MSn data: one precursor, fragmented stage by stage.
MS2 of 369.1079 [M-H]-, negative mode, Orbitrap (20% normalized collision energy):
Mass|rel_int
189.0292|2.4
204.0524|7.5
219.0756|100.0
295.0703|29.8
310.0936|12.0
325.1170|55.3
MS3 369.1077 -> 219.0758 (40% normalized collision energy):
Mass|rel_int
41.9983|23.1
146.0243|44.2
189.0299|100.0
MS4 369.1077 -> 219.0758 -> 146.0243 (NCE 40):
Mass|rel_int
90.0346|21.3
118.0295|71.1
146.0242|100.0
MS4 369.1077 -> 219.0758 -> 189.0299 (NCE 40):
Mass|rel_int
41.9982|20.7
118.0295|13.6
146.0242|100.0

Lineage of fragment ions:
C19H17N2O6- -(C8H6O3)-> C11H11N2O3- -(C3H7NO)-> C8H4NO2-
C19H17N2O6- -(C8H6O3)-> C11H11N2O3- -(C2H6)-> C9H5N2O3-
{"formula": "C19H18N2O6", "smiles": "COc1ccc(OC)c2[nH]c(C(=O)NC(C(=O)O)c3ccc(O)cc3)cc12"}
